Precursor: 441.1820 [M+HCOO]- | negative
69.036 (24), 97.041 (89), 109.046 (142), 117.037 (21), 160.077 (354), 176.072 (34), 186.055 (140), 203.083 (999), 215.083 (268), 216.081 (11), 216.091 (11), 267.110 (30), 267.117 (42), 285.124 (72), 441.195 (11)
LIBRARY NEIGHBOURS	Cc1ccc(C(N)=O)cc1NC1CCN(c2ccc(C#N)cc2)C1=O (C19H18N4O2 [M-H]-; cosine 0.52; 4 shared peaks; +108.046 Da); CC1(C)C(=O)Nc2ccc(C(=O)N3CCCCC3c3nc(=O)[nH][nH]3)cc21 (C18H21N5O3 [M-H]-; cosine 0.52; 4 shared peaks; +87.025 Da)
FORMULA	C23H25FN2O3
PRECURSOR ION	C24H26FN2O5-
SMILES	CC(NC(=O)N1CCC(O)(Cc2ccc(F)cc2)CC1)c1cc2ccccc2o1
INSTRUMENT	Bruker timsTOF Pro 2
COLLISION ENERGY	40 eV
CCS	209.8
